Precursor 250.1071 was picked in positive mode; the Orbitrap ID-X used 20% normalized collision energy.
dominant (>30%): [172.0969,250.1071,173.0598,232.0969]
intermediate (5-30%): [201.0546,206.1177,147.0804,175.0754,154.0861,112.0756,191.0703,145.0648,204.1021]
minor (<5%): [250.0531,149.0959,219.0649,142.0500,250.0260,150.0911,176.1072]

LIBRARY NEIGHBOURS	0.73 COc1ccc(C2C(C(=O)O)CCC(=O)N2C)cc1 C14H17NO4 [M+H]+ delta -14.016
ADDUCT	[M+H]+
FORMULA	C13H15NO4
GROUPS	carboxylic acid; lactam; methoxy; benzene ring
SMILES	COc1cccc(C2C(C(=O)O)CC(=O)N2C)c1
